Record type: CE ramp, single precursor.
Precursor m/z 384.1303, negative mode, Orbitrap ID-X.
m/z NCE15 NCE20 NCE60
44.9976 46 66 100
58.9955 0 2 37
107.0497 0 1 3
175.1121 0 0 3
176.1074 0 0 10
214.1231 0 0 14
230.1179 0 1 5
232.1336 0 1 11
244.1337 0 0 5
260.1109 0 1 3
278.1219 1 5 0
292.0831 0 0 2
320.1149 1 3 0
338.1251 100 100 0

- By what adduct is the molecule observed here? [M+HCOO]-
- Peak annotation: 338.1251 C17H24NO2S2-, 232.1336 C14H18NO2-, 214.1231 C14H16NO-, 176.1074 C11H14NO-, 58.9955 C2H3S-
- What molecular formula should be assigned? C17H25NO2S2
- In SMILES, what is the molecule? CC(C)(C)c1ccc(C(=O)NCC2(O)CSCCSC2)cc1
- Name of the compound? 4-Tert-butyl-N-[(6-hydroxy-1,4-dithiepan-6-yl)methyl]benzamide
